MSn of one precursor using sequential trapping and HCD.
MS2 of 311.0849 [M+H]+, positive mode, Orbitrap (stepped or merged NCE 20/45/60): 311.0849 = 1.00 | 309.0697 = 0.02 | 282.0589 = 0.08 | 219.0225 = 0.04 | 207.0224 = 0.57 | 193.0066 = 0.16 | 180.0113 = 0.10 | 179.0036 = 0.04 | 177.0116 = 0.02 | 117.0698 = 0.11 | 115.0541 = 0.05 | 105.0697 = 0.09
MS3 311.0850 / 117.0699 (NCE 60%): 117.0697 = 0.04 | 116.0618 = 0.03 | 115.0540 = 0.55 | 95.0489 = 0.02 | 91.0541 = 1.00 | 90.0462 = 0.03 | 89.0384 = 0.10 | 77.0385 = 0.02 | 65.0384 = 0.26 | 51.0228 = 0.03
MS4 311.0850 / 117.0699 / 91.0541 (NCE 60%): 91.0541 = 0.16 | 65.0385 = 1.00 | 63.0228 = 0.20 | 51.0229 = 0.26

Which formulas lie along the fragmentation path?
C17H15N2O2S+, minus C8H6N2O2S gives C9H9+, minus C2H2 gives C7H7+
What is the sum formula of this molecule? C17H14N2O2S
What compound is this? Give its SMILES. c1ccc2c(c1)CCN(c1nc3cc4c(cc3s1)OCO4)C2
